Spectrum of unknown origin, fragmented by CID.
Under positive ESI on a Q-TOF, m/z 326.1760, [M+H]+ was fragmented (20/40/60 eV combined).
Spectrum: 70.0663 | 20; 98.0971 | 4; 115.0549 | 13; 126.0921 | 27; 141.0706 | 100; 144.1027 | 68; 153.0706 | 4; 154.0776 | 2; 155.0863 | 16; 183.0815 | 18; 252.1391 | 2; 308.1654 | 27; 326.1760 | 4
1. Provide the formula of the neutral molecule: C20H23NO3
2. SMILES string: CC(CN(C(=O)CCc1ccc2ccccc2c1)C1CC1)C(=O)O
